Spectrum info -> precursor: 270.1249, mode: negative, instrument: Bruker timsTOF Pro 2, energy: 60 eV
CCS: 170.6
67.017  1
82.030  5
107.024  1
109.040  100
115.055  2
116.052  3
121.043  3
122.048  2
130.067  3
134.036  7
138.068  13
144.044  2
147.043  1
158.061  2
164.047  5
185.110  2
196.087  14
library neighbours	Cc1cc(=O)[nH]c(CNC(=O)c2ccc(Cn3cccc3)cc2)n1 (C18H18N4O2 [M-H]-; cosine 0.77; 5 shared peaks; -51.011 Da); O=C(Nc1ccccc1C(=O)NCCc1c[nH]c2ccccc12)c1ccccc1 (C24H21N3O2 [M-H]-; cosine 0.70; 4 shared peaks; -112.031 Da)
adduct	[M-H]-
neutral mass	271.1321
formula	C15H17N3O2
fragments	164.047 C7H6N3O2-, 138.068 C6H8N3O-, 134.036 C6H4N3O-, 109.040 C5H5N2O-
smiles	c1(C)cc(=O)[nH]c(CNC(=O)c2c(C)cccc2C)n1
name	2,6-dimethyl-N-[(4-methyl-6-oxo-1,6-dihydropyrimidin-2-yl)methyl]benzamide
